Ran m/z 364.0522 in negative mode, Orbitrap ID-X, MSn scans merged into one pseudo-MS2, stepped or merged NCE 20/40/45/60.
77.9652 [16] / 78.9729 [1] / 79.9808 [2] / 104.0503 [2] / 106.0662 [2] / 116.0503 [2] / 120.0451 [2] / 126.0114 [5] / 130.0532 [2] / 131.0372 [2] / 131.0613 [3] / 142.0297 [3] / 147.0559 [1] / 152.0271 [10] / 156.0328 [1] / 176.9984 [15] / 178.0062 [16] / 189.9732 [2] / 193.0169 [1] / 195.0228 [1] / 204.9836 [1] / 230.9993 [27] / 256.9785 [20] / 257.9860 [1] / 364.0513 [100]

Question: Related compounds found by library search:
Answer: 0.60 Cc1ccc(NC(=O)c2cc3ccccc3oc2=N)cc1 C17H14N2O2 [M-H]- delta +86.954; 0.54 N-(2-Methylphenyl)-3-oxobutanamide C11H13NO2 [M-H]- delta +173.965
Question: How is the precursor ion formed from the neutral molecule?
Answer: [M-H]-
Question: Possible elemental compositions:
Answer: C12H20ClF3NO2PS (+0.5 ppm), C10H17ClN7O2PS (+1.1 ppm), C13H14ClF2N3O5 (+1.3 ppm), C16H16ClN3O3S (-1.7 ppm), C11H10F3N5O6 (+3.2 ppm); 66 CHNOPSFCl formulas within 5 ppm
Question: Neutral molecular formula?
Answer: C16H16ClN3O3S
Question: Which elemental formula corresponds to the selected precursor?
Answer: C16H15ClN3O3S-
Question: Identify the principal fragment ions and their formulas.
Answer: 256.9785 C9H6ClN2O3S-, 230.9993 C8H8ClN2O2S-, 178.0062 C9H5ClNO-, 176.9984 C9H4ClNO-, 152.0271 C8H7ClN-, 131.0613 C8H7N2-, 126.0114 C6H5ClN-, 77.9652 NO2S-
Question: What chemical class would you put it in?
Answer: Benzodiazines
Question: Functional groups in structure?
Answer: lactam; aniline nitrogen; sulfonamide; benzene ring; aryl chloride
Question: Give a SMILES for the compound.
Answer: c1c2c(cc(Cl)c1S(N)(=O)=O)NC(C)N(c1ccccc1C)C2=O
Question: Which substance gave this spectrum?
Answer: BIDD:GT0410
